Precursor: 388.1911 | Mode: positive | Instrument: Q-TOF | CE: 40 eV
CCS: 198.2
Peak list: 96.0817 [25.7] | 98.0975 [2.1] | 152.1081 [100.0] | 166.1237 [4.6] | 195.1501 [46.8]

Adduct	[M+H]+
Formula	C20H26ClN5O
Groups	lactam; tertiary amine; benzene ring; piperidine; aryl chloride
Smiles	C1CCN(C2CCN(Cc3nnc(-c4ccc(Cl)cc4)n3C)CC2)C(=O)C1
